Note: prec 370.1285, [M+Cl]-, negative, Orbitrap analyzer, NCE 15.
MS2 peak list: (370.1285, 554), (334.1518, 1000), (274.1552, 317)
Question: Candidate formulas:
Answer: C15H29NO3S2 (+0.6 ppm), C15H21N5O4 (-0.8 ppm), C10H21F4N5O3 (+3.1 ppm), C16H17N9 (-4.8 ppm); 16 CHNOPSFCl formulas within 5 ppm
Question: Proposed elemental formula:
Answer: C15H21N5O4
Question: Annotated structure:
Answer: NC(=O)C1CN(C(=O)Nc2ccc(N3CCOCC3)nc2)CCO1
